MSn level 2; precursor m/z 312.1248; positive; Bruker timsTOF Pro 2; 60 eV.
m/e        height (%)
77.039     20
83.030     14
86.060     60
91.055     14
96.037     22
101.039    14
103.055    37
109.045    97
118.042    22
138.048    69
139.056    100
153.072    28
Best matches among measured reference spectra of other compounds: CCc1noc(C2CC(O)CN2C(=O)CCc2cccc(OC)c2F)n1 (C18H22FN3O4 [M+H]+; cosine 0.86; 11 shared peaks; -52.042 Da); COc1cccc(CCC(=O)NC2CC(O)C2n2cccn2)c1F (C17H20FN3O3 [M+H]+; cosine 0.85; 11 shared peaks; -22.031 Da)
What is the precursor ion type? [M+H]+
Formulas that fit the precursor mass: C15H18FNO5 (+2.0 ppm), C16H19F2NOS (+6.4 ppm), C13H17F4NO3 (+9.9 ppm); 38 CHNOPSFCl formulas within 10 ppm
Determine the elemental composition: C15H18FNO5
Note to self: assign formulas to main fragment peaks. 153.072 C9H10FO+, 139.056 C8H8FO+, 138.048 C8H7FO+, 109.045 C7H6F+, 86.060 C4H8NO+
Which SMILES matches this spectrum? COc1cccc(CCC(=O)N2CCOC(C(=O)O)C2)c1F
Known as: 4-[3-(2-fluoro-3-methoxyphenyl)propanoyl]morpholine-2-carboxylic acid
